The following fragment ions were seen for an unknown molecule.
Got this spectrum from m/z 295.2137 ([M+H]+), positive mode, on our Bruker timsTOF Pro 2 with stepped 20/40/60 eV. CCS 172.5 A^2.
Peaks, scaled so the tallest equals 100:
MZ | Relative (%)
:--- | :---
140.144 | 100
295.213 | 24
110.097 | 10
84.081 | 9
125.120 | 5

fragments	140.144 C9H18N+; 125.120 C8H15N+; 110.097 C7H12N+; 84.081 C5H10N+
diagnostic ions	84.081 = tetrahydropyridinium (piperidine type)
formula	C15H26N4O2
rdbe	5
groups	amide; tertiary amine; piperidine
smiles	Cc1noc(C(C)NC(=O)C(C(C)C)N2CCCCC2)n1
